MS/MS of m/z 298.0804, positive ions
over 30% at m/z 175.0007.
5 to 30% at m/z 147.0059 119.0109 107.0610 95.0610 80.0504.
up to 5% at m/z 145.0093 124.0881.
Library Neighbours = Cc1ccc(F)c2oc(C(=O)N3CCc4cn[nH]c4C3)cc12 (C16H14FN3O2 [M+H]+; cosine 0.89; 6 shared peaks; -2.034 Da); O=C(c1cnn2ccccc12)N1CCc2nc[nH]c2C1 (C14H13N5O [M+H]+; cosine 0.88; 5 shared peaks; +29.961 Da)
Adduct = [M+H]+
Formula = C13H10F3N3O2
Fragments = 175.0007 C7H2F3O2+; 147.0059 C6H2F3O+; 119.0109 C5H2F3+
Smiles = O=C(c1cc(F)c(F)c(O)c1F)N1CCc2[nH]ncc2C1
Instrument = Bruker timsTOF Pro 2
Collision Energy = 40 eV
Ccs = 170.7
